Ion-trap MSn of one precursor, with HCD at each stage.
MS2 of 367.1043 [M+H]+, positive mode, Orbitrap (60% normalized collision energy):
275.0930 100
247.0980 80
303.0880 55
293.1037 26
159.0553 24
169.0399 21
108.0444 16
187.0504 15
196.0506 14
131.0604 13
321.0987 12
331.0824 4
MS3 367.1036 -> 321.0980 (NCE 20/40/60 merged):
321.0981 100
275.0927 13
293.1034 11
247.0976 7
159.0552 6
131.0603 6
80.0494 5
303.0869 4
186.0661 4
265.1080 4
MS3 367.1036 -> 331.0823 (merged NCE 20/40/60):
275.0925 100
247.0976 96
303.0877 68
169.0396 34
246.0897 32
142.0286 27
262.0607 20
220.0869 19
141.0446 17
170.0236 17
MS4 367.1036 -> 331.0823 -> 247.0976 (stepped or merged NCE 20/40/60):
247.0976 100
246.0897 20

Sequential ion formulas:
C18H15N4O5+ -(CH2O2)-> C17H13N4O3+
C18H15N4O5+ -(H4O2)-> C18H11N4O3+ -(C3O3)-> C15H11N4+
Formula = C18H14N4O5
Smiles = O=C(O)c1cccc(Nc2nccc(Nc3ccc(O)c(C(=O)O)c3)n2)c1
